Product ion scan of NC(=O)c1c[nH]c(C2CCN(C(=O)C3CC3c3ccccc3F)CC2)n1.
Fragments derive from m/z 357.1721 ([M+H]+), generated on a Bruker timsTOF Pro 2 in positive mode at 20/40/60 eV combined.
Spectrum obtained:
109.045 15 (C7H6F+);
115.055 31;
133.045 15 (C9H6F+);
135.061 58 (C9H8F+);
145.045 96 (C10H6F+);
150.067 12;
163.056 62 (C10H8FO+);
176.083 13;
178.098 100;
195.125 18;
340.146 87 (C19H19FN3O2+);
357.173 100 (C19H22FN4O2+)
Collision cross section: 182.4
